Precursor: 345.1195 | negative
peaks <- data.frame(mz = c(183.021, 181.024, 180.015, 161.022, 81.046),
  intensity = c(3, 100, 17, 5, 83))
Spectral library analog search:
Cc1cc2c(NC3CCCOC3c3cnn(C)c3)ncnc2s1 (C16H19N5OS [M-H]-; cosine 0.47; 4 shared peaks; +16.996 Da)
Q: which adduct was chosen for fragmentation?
[M-H]-
Neutral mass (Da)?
346.1264
Formula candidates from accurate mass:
C17H19FN4OS (+1.2 ppm), C15H26Cl2F2O2 (-2.9 ppm), C15H24FN2O2PS (-3.6 ppm), C9H24ClN6O4P (-5.0 ppm), C12H26O9S (-8.6 ppm); 76 CHNOPSFCl formulas within 10 ppm
What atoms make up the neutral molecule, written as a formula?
C17H19FN4OS
Which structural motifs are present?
amide; benzene ring; pyrazole; thiazole; aryl fluoride
Resolved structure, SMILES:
Cc1c(F)ccc2sc(NC(=O)c3cnn(C(C)(C)C)c3C)nc12
Instrument:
Bruker timsTOF Pro 2
CE:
60 eV
Collision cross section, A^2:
189.7
